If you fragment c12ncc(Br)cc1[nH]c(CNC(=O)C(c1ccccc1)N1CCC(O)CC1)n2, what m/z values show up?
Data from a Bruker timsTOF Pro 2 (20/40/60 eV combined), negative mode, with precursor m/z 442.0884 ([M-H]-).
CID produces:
       m/z  Rel. Int. annotation
   78.9195          5        Br-
  195.9516          9  C6H3BrN3-
  208.9597         11
  222.9623          5  C7H4BrN4-
  224.9783        100  C7H6BrN4-
  250.9578          6 C8H4BrN4O-
  442.0889         97 C20H21BrN5O2-
